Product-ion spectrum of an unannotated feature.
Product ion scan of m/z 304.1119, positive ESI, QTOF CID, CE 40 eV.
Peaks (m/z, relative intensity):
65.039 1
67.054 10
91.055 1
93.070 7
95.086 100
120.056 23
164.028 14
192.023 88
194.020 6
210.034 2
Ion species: [M+H]+. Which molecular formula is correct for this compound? C15H17N3O2S. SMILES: Cn1cc(-c2nc(C(=O)OC3CC4CCC3C4)cs2)cn1.
